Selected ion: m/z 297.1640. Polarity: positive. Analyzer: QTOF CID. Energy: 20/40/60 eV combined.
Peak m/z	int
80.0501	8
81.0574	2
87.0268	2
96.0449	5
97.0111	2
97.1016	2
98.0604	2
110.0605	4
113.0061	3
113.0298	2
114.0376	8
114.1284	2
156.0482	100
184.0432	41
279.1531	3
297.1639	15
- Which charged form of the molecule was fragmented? [M+H]+
- Provide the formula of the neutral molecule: C15H24N2O2S
- What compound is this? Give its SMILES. Cc1cc(CSC(C)C(=O)NCC2CCCCC2)no1
